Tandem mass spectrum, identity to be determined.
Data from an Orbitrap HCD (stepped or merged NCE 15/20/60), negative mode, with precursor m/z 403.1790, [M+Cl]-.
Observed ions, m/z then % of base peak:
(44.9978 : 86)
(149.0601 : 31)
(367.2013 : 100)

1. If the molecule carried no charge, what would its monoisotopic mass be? 368.2100
2. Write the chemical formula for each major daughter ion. 367.2013 C22H27N2O3-, 149.0601 C9H9O2-
3. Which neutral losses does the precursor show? ClH (hydrogen chloride) to 367.2013
4. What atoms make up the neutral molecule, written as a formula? C22H28N2O3
5. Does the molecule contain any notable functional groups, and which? amide; methoxy; benzene ring
6. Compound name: Methoxyfenozide
7. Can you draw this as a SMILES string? COc1cccc(C(=O)NN(C(=O)c2cc(C)cc(C)c2)C(C)(C)C)c1C
